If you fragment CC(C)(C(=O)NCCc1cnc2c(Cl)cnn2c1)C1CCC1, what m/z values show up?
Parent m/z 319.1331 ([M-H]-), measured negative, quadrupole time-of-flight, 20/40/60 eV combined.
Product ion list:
(130.041 | 80) C7H4N3-
(139.006 | 97)
(140.108 | 220) C8H14NO-
(166.018 | 999) C7H5ClN3-
(178.017 | 119) C8H5ClN3-
(319.134 | 630) C16H20ClN4O-
